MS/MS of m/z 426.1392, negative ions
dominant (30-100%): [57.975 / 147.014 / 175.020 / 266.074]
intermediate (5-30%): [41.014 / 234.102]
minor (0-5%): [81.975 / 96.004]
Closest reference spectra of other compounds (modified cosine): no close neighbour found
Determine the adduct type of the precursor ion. [M-H]-
Formula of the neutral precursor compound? C24H21N5OS
Can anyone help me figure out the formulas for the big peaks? 147.014 C8H5NS-
Identify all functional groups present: nitrile, thioether, benzene ring, pyridine
What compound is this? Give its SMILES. Cc1[nH]c(=O)c(C#N)c(C)c1CSc1nnc(-c2ccccc2)n1Cc1ccccc1
Instrument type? Orbitrap ID-X, MSn scans merged into one pseudo-MS2
CE: merged NCE 15/20/40/60
